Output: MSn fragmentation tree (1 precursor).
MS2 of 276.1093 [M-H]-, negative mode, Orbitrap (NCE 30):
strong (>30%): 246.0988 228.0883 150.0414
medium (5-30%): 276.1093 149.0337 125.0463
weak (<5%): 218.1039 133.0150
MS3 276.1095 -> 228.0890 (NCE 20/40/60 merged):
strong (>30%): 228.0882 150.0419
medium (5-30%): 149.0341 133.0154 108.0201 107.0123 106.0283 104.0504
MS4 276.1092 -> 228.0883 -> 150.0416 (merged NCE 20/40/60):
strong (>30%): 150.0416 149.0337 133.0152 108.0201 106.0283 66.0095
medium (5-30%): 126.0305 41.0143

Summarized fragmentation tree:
C12H14N5O3- -(CH4O2)-> C11H10N5O- -(C6H6)-> C5H4N5O-
FORMULA	C12H15N5O3
SMILES	C=C1C(CO)C(O)CC1n1cnc2c(=O)nc(N)[nH]c21
NAME	Entecavir
